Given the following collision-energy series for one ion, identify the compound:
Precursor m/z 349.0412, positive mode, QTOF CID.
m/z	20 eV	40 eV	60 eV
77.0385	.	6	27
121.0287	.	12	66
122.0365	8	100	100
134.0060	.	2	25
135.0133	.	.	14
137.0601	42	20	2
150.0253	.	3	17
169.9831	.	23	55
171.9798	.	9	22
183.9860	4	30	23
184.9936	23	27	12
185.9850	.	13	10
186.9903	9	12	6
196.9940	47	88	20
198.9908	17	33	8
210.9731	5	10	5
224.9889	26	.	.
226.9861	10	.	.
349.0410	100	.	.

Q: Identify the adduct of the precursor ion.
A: [M+H]+
Q: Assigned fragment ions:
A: 224.9889 C9H6ClN2OS+, 210.9731 C8H4ClN2OS+, 196.9940 C8H6ClN2S+, 184.9936 C7H6ClN2S+, 169.9831 C7H5ClNS+, 150.0253 C7H6N2S+, 137.0601 C8H9O2+, 135.0133 C7H5NS+
Q: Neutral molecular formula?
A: C16H13ClN2O3S
Q: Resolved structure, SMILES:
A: COc1ccccc1OCC(=O)Nc1nc2ccc(Cl)cc2s1
